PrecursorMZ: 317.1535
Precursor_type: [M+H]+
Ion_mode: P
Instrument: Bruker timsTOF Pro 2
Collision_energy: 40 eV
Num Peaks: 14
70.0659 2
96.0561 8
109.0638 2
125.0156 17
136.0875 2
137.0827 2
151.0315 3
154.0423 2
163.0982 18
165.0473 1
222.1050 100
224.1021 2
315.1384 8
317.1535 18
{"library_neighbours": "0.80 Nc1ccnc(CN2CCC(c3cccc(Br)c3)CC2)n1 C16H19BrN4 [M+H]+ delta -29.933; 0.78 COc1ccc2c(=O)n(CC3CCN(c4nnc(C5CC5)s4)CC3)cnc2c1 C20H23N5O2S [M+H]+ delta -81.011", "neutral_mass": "316.1455", "formula": "C17H21ClN4", "groups": "tertiary amine, benzene ring, piperidine, pyrimidine, aryl chloride", "smiles": "c1ccc(C2(C)CCN(Cc3nccc(N)n3)CC2)cc1Cl"}
